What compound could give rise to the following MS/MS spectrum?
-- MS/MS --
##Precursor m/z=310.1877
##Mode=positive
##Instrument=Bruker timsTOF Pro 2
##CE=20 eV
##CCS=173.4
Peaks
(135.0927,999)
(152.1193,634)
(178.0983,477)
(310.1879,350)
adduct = [M+H]+
formula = C14H23N5O3
rdbe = 6
smiles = CCOC(=O)NCCNC(=O)NCc1cn2c(n1)CCCC2
